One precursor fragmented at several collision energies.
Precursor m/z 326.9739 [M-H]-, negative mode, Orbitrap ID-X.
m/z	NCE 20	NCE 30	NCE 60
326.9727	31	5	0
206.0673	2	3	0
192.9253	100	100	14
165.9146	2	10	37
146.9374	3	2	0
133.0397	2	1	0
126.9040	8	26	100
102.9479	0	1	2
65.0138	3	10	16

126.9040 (I-) becomes the base peak at high energy, while 192.9253 (C3H2IN2-) holds that role at low energy.
From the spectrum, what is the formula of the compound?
C10H9IN4O
Molecular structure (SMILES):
O=C(NCc1ccccn1)c1[nH]ncc1I
